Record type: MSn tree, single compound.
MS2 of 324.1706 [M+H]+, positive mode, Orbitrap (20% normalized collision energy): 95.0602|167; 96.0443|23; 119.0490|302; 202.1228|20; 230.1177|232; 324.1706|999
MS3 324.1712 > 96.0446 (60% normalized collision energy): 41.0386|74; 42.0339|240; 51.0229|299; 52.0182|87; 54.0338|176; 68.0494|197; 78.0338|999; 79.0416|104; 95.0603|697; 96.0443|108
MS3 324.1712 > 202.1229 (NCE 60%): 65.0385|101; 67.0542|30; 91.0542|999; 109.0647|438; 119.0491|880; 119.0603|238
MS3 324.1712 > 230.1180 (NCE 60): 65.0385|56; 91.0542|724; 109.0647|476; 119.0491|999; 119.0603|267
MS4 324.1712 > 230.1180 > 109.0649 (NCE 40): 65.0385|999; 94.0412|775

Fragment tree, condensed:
C19H22N3O2+ -(C14H16N2O)-> C5H6NO+
C19H22N3O2+ -(C6H6N2O)-> C13H16NO+
C19H22N3O2+ -(C5H6N2)-> C14H16NO2+
1. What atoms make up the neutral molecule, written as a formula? C19H21N3O2
2. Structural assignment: Cc1ccc(C(=O)N2CCCC(C(=O)Nc3ccncc3)C2)cc1
